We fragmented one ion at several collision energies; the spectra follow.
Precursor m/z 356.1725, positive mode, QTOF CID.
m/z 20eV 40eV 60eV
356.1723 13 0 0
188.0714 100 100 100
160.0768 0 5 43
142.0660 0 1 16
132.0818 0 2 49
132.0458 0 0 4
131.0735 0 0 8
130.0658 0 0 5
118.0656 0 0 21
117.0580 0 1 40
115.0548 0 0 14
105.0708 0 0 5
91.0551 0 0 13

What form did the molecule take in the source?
[M+H]+
Candidate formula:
C18H21N5O3
Assigned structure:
c1c(C(=O)N2CCCCC2c2nc(=O)[nH][nH]2)ccc2c1CCC(=O)N2C
Exam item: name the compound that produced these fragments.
1-methyl-6-[2-(5-oxo-2,5-dihydro-1H-1,2,4-triazol-3-yl)piperidine-1-carbonyl]-1,2,3,4-tetrahydroquinolin-2-one
